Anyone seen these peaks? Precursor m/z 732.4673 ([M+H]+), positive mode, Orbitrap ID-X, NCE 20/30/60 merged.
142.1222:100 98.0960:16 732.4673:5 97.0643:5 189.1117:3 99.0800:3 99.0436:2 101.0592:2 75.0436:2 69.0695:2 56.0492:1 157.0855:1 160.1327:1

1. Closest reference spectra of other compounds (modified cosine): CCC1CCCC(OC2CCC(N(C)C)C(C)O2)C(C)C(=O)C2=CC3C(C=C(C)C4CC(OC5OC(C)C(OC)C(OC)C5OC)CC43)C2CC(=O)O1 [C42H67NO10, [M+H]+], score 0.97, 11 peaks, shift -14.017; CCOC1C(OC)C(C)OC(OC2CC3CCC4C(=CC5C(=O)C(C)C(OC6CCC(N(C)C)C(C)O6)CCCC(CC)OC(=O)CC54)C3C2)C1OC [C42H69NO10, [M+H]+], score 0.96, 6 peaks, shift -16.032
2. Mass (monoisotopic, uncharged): 731.4608
3. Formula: C41H65NO10
4. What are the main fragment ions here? 189.1117 C9H17O4+; 142.1222 C8H16NO+; 98.0960 C6H12N+; 97.0643 C6H9O+
5. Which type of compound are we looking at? Organooxygen compounds
6. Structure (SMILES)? CCC1CCCC(OC2CCC(N(C)C)C(C)O2)C(C)C(=O)C2=CC3C(C=CC4CC(OC5OC(C)C(OC)C(OC)C5OC)CC43)C2CC(=O)O1
7. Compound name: Spinosyn A
